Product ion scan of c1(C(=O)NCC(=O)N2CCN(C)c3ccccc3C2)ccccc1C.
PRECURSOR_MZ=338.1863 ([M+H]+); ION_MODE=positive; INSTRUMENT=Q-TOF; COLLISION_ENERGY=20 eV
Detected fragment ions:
strong (>30%): 163.123
medium (5-30%): 119.050 146.097 176.071 219.113 338.187
Ion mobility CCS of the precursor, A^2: 178.7
